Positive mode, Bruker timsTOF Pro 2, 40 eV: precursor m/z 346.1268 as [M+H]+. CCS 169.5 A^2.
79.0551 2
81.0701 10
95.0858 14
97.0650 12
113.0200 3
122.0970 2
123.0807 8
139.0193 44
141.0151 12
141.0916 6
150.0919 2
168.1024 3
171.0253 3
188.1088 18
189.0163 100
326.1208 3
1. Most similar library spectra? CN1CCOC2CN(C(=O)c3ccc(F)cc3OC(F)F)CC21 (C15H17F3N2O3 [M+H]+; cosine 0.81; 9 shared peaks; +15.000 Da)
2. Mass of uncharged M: 345.1188
3. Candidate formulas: C13H28ClNO3S2 (-1.1 ppm), C16H18F3NO4 (+2.1 ppm), C10H23N3O8S (-3.1 ppm), C19H23NOS2 (-7.5 ppm), C12H14F3N7O2 (+9.9 ppm); 69 CHNOPSFCl formulas within 10 ppm
4. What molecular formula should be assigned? C16H18F3NO4
5. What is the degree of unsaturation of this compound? 7
6. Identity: 3-{1-[2-(difluoromethoxy)-4-fluorobenzoyl]piperidin-3-yl}propanoic acid
7. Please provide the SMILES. O=C(O)CCC1CCCN(C(=O)c2ccc(F)cc2OC(F)F)C1
